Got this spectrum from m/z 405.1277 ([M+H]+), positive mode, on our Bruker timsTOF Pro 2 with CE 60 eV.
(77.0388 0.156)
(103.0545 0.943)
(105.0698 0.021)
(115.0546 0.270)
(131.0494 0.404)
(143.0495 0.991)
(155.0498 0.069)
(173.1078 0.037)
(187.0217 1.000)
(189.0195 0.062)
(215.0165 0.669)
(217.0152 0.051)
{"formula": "C23H20N2O3S", "smiles": "O=C1CC(c2ccccc2)N(C(=O)c2cc3c(s2)-c2ccccc2OC3)CCN1"}
